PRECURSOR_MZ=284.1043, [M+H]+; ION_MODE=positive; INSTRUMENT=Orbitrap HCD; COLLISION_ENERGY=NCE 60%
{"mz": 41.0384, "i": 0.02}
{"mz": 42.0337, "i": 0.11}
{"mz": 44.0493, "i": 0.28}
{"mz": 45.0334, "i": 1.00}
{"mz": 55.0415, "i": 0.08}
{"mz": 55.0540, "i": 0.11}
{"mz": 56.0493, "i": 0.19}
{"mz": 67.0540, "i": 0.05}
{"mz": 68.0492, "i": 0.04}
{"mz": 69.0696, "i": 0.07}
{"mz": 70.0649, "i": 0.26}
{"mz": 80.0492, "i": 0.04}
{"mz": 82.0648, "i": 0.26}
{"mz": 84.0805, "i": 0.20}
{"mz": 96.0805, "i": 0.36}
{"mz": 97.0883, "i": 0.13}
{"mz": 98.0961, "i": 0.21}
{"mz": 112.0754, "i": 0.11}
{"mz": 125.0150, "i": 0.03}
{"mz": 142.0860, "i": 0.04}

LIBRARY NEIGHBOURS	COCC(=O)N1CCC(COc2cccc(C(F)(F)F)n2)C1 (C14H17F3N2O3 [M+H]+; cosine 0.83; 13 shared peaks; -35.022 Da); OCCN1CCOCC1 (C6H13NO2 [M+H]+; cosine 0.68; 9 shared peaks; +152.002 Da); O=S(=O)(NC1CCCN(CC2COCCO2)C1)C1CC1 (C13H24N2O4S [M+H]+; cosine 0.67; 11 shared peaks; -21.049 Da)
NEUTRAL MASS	283.0975
FORMULA	C14H18ClNO3
FRAGMENTS	96.0805 C6H10N+; 82.0648 C5H8N+; 70.0649 C4H8N+; 45.0334 C2H5O+; 44.0493 C2H6N+
DIAGNOSTIC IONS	84.0805 = tetrahydropyridinium (piperidine type)
GROUPS	amide, methoxy, benzene ring, piperidine, aryl chloride
SMILES	COCC(=O)N1CCC(Oc2ccccc2Cl)CC1
NAME	1-[4-(2-chlorophenoxy)piperidin-1-yl]-2-methoxyethan-1-one
